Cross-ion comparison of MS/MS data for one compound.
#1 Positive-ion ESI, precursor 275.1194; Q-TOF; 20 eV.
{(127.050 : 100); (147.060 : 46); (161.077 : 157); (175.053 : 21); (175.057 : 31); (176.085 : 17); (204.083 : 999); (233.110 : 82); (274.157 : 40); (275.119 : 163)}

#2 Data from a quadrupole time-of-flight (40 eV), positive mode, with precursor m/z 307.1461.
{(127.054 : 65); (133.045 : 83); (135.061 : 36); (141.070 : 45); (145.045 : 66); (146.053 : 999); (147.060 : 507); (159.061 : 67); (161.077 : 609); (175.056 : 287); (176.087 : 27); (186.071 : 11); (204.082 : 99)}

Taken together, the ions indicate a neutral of 306.1383 from 275.1194 as [M+H-CH3OH]+, 306.1388 from 307.1461 as [M+H]+.
Molecular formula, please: C16H19FN2O3
Annotated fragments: from the [M+H]+ precursor, 204.082 C12H11FNO+, 175.056 C11H8FO+, 161.077 C11H10F+, 147.060 C10H8F+, 146.053 C10H7F+
Write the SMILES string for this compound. c1(F)ccc(C2=CCN(C(=O)NCCC(=O)OC)CC2)cc1
